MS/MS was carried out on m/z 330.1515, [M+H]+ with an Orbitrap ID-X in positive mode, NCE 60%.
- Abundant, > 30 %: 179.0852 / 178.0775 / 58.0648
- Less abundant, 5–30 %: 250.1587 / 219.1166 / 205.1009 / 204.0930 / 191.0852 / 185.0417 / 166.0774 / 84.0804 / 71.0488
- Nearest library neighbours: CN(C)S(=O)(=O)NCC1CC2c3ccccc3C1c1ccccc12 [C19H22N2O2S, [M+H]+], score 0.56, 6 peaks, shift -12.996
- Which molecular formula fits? C19H23NO2S
- Neutral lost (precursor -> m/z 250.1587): CH4O2S
- Marker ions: 58.0648 = dimethyliminium
- From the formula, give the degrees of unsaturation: 9
- SMILES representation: CN(C)CCCC1c2ccccc2-c2ccccc2CS1(=O)=O
